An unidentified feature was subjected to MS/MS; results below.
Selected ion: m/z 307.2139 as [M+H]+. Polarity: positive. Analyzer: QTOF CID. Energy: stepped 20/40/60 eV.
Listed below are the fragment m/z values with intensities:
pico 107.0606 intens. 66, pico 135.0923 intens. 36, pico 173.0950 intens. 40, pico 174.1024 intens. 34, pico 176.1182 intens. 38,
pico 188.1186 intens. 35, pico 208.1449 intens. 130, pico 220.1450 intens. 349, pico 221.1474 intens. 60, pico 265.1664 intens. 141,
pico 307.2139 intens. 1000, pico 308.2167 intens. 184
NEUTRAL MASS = 306.2056
PRECURSOR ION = C16H27N4O2+
FRAGMENTS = 265.1664 C13H21N4O2+, 220.1450 C12H18N3O+, 208.1449 C11H18N3O+
NEUTRAL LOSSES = C3H6 (propene) to 265.1664
FORMULA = C16H26N4O2
RDBE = 6
GROUPS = lactam; methoxy; aniline nitrogen; piperazine; pyrimidine
SMILES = COCc1nc(C)cc(N2CC(=O)N(C(C)C)C(C)(C)C2)n1
